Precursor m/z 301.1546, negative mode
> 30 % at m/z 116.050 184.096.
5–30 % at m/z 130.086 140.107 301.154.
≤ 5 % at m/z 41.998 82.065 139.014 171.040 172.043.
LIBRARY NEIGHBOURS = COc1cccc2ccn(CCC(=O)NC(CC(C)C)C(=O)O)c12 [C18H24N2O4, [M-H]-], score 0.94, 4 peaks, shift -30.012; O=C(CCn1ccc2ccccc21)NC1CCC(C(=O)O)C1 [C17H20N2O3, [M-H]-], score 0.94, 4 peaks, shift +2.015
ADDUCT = [M-H]-
NEUTRAL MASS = 302.1630
FORMULA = C17H22N2O3
FRAGMENTS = 184.096 C9H14NO3-, 140.107 C8H14NO-, 130.086 C6H12NO2-, 116.050 C8H6N-
SMILES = CC(C)CC(NC(=O)CCn1ccc2ccccc21)C(=O)O
INSTRUMENT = Orbitrap ID-X
COLLISION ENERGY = merged NCE 20/30/60
